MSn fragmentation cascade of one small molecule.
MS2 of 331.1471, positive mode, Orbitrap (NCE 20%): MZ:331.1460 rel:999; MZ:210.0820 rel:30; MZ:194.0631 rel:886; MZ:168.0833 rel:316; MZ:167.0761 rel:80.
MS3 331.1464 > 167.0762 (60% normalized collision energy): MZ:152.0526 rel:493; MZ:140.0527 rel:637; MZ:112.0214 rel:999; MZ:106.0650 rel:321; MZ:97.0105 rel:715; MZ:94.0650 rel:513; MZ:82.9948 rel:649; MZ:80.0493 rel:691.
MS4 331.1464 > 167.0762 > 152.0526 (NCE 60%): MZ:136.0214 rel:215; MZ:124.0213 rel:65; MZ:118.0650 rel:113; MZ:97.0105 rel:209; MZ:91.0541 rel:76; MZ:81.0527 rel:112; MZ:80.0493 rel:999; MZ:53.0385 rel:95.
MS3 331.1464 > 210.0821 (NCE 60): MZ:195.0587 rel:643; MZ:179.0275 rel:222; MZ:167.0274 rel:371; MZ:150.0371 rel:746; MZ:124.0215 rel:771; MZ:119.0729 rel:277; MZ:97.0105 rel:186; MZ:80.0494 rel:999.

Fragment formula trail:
C18H23N2O2S+ -(C9H10NO2)-> C9H13NS+ -(CH3)-> C8H10NS+
C18H23N2O2S+ -(C8H9O)-> C10H14N2OS+
How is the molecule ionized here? [M+H]+. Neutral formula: C18H22N2O2S. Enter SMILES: CCN1CCCc2cc(C(=O)NCc3cccc(OC)c3)sc21. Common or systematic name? 7-ETHYL-N-[(3-METHOXYPHENYL)METHYL]-4H,5H,6H,7H-THIENO[2,3-B]PYRIDINE-2-CARBOXAMIDE.
